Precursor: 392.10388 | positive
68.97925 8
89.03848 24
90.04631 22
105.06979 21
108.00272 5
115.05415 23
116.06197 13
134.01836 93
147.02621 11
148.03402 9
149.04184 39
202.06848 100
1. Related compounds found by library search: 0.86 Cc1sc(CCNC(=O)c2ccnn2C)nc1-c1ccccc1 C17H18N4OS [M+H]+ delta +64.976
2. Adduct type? [M+H]+
3. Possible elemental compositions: C19H16F3N3OS (0.0 ppm), C18H27Cl2NS2 (+1.0 ppm), C19H14ClN7O (+4.5 ppm), C9H17F4N9S2 (-4.7 ppm); 84 CHNOPSFCl formulas within 5 ppm
4. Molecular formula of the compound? C19H16F3N3OS
5. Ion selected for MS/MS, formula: C19H17F3N3OS+
6. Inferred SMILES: Cc1sc(CCNC(=O)c2ccc(C(F)(F)F)nc2)nc1-c1ccccc1
7. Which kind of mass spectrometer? Orbitrap ID-X, MSn scans merged into one pseudo-MS2
8. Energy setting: NCE 20/30/40/60 merged
